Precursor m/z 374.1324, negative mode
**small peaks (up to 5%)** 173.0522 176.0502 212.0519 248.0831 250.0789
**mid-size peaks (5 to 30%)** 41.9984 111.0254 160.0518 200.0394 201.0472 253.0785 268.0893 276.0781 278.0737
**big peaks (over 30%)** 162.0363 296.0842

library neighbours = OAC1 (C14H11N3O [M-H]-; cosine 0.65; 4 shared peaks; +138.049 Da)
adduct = [M-H]-
neutral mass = 375.1394
formula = C19H19F2N3O3
fragments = 296.0842 C16H11FN3O2-; 278.0737 C16H9FN3O-; 276.0781 C16H10N3O2-; 162.0363 C9H5FNO-; 160.0518 C8H6N3O-
diagnostic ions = 41.9984 = cyanate
smiles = O=C(NCc1nc2c(c(=O)[nH]1)COCC2)C1(c2c(F)cccc2F)CCC1
instrument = Orbitrap ID-X
collision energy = 60% (normalized)
